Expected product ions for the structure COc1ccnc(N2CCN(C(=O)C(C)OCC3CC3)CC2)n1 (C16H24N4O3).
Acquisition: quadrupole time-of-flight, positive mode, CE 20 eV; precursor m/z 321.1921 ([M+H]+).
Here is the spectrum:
152.0791:16, 195.1247:14 "C9H15N4O+", 267.1467:100 "C12H19N4O3+", 321.1947:29 "C16H25N4O3+"
